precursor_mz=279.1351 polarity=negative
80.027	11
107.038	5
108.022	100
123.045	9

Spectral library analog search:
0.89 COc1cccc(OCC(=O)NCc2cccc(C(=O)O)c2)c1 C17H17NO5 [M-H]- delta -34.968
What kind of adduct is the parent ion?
[M-H]-
Formula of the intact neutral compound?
C14H20N2O4
Exercise: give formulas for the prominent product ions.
123.045 C7H7O2-, 108.022 C6H4O2-, 107.038 C6H5NO-, 80.027 C5H4O-
Sum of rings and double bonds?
6
Give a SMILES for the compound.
COc1cccc(OCC(=O)NCC(C)(C)C(N)=O)c1
Compound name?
3-[2-(3-methoxyphenoxy)acetamido]-2,2-dimethylpropanamide
Instrument:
Bruker timsTOF Pro 2
Energy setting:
60 eV
Collision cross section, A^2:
166.9
